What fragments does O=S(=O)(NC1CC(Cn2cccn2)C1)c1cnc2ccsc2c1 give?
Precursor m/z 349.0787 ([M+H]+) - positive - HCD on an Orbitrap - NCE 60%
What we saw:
moz: [67.0540, 152.0165, 134.0059, 69.0445, 81.0445, 65.0384, 135.0137, 162.0121, 214.9949, 135.0917, 82.0650, 41.0385]
h: [100, 63, 51, 49, 38, 12, 11, 9, 7, 6, 4, 4]
